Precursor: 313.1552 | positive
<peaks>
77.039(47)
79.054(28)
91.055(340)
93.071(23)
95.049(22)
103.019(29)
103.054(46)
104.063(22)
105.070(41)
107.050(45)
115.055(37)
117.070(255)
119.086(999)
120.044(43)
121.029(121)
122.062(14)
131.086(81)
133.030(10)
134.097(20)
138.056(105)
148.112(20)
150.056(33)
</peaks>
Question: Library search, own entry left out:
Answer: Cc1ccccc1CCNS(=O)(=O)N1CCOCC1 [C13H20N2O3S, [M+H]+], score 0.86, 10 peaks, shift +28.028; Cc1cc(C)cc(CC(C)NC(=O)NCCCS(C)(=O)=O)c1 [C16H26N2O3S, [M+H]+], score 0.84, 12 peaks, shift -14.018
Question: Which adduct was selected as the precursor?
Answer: [M+H]+
Question: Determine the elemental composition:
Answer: C18H20N2O3
Question: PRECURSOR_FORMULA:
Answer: C18H21N2O3+
Question: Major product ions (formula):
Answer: 138.056 C7H8NO2+, 121.029 C7H5O2+, 119.086 C9H11+, 117.070 C9H9+, 91.055 C7H7+
Question: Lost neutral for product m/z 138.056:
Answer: C11H13NO
Question: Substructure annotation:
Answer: amide; benzene ring
Question: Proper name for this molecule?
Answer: 4-({[2-(2-methylphenyl)ethyl]carbamoyl}methoxy)benzamide
Question: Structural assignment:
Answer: Cc1ccccc1CCNC(=O)COc1ccc(C(N)=O)cc1
Question: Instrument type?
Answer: Bruker timsTOF Pro 2
Question: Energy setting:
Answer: 40 eV
Question: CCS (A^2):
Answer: 172.1
